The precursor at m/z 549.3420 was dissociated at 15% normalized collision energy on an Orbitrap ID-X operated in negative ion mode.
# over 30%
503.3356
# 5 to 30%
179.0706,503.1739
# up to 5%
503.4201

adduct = [M+HCOO]-
candidate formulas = C25H48F4O5 (0.0 ppm), C30H48O6 (-2.6 ppm), C26H52N2O3S2 (+3.7 ppm), C21H45ClN10O2 (+4.5 ppm); 38 CHNOPSFCl formulas within 5 ppm
formula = C30H48O6
class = Lipids and lipid-like molecules > Prenol lipids > Triterpenoids
smiles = CC1CCC2(C(=O)O)CCC3(C)C(=CCC4C5(C)CC(O)C(O)C(C)(CO)C5CCC43C)C2C1(C)O
name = Myrianthic acid
reported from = Rubus coreanus, Rosa laevigata and 11 more
